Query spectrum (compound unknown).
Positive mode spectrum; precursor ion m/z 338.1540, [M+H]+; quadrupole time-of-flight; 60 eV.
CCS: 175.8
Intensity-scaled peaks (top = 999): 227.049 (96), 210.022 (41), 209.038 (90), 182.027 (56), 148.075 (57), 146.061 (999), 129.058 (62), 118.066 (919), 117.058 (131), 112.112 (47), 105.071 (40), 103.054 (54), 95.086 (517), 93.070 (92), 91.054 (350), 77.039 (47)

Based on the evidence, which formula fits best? C16H23N3O3S. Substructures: lactam; primary amine; sulfonamide; benzene ring. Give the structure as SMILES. NCC1CCCCC1NS(=O)(=O)c1ccc2c(c1)C(=O)NCC2.
